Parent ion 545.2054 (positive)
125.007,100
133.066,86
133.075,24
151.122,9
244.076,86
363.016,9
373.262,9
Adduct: [2M+H]+
Formula: C15H16N2OS
Fragments: 133.075 C8H9N2+; 125.007 C6H5OS+
Groups: amide, secondary amine, benzene ring, thiophene
Smiles: c12ccc(NC(=O)c3sccc3C)cc1CNCC2
Instrument: Bruker timsTOF Pro 2
Collision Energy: 60 eV
Ccs: 228.7
